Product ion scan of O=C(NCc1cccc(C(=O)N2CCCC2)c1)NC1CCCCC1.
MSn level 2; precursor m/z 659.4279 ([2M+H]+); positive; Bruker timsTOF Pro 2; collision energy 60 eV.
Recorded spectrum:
m/e  Relative intensity  label
100.113  44  C6H14N+
177.067  12  C9H9N2O2+
231.114  100  C13H15N2O2+
248.140  42  C13H18N3O2+
259.145  43  C15H19N2O2+
330.217  15  C19H28N3O2+
CCS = 258.9
